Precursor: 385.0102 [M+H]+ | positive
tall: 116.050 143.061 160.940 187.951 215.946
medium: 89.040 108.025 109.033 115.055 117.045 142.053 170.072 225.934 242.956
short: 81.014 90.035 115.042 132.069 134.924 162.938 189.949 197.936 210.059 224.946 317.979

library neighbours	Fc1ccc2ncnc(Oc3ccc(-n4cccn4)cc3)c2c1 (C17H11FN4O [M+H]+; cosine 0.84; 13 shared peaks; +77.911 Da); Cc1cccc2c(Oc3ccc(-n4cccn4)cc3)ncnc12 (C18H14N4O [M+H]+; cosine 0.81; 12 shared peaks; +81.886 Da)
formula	C17H10BrFN4O
smiles	Fc1cc2ncnc(Oc3ccc(-n4cccn4)cc3)c2cc1Br
instrument	Bruker timsTOF Pro 2
collision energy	60 eV
ccs	185.2
